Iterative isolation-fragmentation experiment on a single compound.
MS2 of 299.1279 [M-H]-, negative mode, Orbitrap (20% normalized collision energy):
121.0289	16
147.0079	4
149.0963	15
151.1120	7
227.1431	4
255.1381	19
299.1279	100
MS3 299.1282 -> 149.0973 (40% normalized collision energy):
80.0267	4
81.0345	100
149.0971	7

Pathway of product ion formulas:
C18H19O4- -(C8H6O3)-> C10H13O-
1. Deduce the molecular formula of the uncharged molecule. C18H20O4
2. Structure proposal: O=C(O)c1ccccc1C(=O)OC1CC2CC1C1CCCC21
